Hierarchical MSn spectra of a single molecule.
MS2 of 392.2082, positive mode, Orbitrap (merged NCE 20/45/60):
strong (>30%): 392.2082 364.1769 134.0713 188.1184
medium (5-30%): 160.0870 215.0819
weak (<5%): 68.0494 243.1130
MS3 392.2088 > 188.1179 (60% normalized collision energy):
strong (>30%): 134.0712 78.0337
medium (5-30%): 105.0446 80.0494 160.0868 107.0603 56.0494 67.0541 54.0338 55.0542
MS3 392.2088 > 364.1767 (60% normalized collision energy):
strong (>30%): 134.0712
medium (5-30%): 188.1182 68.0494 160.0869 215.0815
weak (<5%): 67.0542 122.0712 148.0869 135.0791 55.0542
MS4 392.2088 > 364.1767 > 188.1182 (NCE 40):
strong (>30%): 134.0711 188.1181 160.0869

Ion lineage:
C22H26N5O2+ -(C11H12N2O2)-> C11H14N3+
C22H26N5O2+ -(C2H4)-> C20H22N5O2+ -(C9H8N2O2)-> C11H14N3+
Determine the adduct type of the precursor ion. [M+H]+. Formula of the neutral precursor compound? C22H25N5O2. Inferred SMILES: O=C1CN(C2CCN(c3cc(C4CCC4)ncn3)CC2)C(=O)N1c1ccccc1.
